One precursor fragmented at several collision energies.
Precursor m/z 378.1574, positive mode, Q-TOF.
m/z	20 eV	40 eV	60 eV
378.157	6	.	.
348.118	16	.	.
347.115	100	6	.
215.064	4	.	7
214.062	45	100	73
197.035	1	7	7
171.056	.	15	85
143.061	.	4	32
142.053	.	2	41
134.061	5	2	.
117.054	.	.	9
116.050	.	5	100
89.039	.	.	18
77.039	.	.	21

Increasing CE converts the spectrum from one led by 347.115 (C19H15N4O3+) to one led by 116.050 (C8H6N+).
By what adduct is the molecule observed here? [M+H]+
Give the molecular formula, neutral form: C20H19N5O3
Give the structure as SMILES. c1(NC(=O)c2cc(C(N)=O)n(-c3ccccc3)n2)cc(C(=O)NC)ccc1C
